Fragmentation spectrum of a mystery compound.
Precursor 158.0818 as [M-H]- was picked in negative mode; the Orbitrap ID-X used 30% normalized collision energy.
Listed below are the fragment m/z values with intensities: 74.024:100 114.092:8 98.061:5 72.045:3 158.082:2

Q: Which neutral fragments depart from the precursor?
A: CO2 (carbon dioxide) to 114.092; C2H4O2 (acetic acid) to 98.061
Q: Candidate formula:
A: C7H13NO3
Q: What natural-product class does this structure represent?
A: Amino acids and Peptides; Small peptides
Q: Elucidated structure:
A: O=C(CC(C)C)NCC(=O)O
Q: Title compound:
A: N-Isovaleroylglycine
Q: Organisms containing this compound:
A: Homo sapiens
